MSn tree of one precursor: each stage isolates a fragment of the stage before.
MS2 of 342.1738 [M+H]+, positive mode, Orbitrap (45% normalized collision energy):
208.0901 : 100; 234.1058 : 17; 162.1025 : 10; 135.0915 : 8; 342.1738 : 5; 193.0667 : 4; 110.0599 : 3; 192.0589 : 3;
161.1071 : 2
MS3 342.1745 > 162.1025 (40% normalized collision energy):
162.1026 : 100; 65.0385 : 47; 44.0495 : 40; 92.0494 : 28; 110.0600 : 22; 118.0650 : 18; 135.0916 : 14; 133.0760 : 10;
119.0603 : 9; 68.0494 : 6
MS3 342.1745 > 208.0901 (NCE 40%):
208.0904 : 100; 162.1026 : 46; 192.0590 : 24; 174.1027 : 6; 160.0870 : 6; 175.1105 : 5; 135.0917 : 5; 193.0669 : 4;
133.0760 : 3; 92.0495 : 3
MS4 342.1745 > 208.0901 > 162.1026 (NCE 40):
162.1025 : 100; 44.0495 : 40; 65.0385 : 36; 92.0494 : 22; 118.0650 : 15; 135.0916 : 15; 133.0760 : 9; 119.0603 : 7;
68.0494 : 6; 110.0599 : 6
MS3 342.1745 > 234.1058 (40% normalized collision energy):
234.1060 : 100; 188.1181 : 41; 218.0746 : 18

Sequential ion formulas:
C18H24N5S+ -(C9H12N2S)-> C9H12N3+
C18H24N5S+ -(C8H10N2)-> C10H14N3S+ -(CH2S)-> C9H12N3+
C18H24N5S+ -(C6H8N2)-> C12H16N3S+
Composition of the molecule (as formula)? C18H23N5S. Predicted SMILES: CSc1nc(C2CC2)cc(N2CCN(Cc3ccccn3)CC2)n1.
